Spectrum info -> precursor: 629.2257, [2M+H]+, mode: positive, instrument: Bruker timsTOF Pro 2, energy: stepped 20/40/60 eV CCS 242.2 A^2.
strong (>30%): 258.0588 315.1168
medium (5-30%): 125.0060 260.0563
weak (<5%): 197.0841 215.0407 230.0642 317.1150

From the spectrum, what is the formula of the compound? C17H18N2O2S. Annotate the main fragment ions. 258.0588 C14H12NO2S+, 125.0060 C6H5OS+. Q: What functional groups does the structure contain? amide, benzene ring, thiophene. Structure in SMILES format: Cc1ccc(C(=O)NC2CC2)cc1NC(=O)c1sccc1C. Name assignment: N-[5-(cyclopropylcarbamoyl)-2-methylphenyl]-3-methylthiophene-2-carboxamide.
